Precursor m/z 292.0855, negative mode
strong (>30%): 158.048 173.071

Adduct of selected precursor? [M+Cl]-. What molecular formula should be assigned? C14H15N3O2. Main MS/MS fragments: 173.071 C10H9N2O-. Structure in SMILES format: Cn1c(=O)ccc2ccc(NC(=O)NC3CC3)cc21. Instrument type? Orbitrap ID-X. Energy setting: NCE 60%.
